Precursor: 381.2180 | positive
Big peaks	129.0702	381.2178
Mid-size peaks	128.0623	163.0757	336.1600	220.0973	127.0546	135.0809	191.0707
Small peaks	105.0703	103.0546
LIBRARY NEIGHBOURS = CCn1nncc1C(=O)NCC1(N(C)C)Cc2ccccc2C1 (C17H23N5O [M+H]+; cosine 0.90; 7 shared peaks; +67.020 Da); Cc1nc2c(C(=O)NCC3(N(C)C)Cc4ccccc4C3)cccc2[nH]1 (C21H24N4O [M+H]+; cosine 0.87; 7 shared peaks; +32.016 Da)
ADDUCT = [M+H]+
FORMULA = C23H28N2O3
PRECURSOR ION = C23H29N2O3+
SMILES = c1c(OC)ccc2c1CC(C(=O)NCC1(N(C)C)Cc3ccccc3C1)CO2
NAME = N-{[2-(dimethylamino)-2,3-dihydro-1H-inden-2-yl]methyl}-6-methoxy-3,4-dihydro-2H-1-benzopyran-3-carboxamide
INSTRUMENT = Bruker timsTOF Pro 2
COLLISION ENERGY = 20/40/60 eV combined
CCS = 188.1
